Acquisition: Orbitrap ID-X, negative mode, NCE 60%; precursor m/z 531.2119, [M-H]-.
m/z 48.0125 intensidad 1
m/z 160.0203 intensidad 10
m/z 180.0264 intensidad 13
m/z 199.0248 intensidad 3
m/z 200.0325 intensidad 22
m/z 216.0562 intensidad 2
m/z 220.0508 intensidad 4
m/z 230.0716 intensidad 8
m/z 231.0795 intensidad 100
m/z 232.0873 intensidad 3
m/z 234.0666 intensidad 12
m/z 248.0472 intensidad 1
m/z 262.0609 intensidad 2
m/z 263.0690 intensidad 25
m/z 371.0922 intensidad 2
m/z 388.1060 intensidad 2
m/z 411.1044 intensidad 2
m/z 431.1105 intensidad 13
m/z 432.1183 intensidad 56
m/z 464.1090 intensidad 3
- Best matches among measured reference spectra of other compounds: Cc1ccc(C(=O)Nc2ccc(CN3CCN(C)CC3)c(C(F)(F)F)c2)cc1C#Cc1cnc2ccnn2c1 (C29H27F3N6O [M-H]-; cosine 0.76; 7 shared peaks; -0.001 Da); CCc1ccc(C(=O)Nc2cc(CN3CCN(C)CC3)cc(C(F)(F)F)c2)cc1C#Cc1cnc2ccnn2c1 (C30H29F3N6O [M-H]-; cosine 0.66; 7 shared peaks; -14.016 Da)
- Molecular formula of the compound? C29H27F3N6O
- Annotate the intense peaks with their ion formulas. 263.0690 C15H10F3O-; 230.0716 C15H8N3-; 200.0325 C9H5F3NO-; 180.0264 C9H4F2NO-
- Translate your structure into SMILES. Cc1ccc(C(=O)Nc2ccc(CN3CCN(C)CC3)c(C(F)(F)F)c2)cc1C#Cc1cnc2cccnn12
- Identify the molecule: Ponatinib
